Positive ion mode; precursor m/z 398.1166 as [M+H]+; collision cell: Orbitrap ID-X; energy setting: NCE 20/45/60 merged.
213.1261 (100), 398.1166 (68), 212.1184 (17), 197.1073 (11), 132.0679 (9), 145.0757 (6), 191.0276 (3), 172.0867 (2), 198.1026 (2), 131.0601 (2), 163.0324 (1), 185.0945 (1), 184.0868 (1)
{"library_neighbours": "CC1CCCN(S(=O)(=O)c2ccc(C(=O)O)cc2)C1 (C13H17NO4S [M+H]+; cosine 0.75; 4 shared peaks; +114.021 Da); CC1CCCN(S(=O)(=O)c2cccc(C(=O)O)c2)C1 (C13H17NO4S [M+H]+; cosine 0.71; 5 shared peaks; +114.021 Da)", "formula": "C20H19N3O4S", "fragments": "213.1261 C13H15N3+; 212.1184 C13H14N3+; 197.1073 C13H13N2+", "rdbe": "13", "smiles": "O=S(=O)(Nc1ccccc1-c1cn2c(n1)CCCC2)c1ccc2c(c1)OCO2"}
